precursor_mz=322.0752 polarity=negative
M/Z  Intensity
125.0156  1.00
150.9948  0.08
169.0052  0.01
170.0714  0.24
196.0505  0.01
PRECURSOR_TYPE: [M-H]-. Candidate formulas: C18H14ClN3O (-0.2 ppm), C8H12ClF2N9O (+1.0 ppm), C8H14F5N5OS (-4.5 ppm), C11H11ClFN9 (+4.6 ppm), C16H13N5OS (-5.0 ppm); 31 CHNOPSFCl formulas within 5 ppm. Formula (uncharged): C18H14ClN3O. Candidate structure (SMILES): O=C(Cc1ccc(Cl)cc1)Nc1cnc(-c2ccccc2)nc1. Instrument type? Orbitrap ID-X. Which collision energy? NCE 45%.
